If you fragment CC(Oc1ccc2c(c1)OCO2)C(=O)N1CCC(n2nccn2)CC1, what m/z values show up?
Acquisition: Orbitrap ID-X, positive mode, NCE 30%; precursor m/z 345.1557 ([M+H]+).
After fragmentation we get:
BEGIN PEAKS
82.065: 100.0
165.055: 89.0
83.073: 74.6
153.113: 68.9
84.080: 55.1
139.099: 41.5
208.132: 40.2
179.129: 21.0
END PEAKS
